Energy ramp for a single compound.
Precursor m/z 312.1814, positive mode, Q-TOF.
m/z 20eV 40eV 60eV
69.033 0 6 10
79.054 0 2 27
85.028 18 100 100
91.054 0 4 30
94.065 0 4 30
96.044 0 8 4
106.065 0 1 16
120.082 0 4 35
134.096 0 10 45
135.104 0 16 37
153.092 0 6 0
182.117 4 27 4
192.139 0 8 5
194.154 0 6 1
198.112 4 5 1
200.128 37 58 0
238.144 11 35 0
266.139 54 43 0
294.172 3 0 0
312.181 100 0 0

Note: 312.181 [C16H26NO5+] is the top peak at low CE, replaced by 85.028 [C4H5O2+] once the energy is high.
ADDUCT	[M+H]+
FRAGMENTS	266.139 C14H20NO4+; 238.144 C13H20NO3+; 200.128 C10H18NO3+; 182.117 C10H16NO2+; 135.104 C9H13N+; 134.096 C9H12N+; 120.082 C8H10N+; 106.065 C7H8N+
FORMULA	C16H25NO5
SMILES	CCOC1CC1C(=O)N1CCC(C2OCCC2C(=O)O)CC1
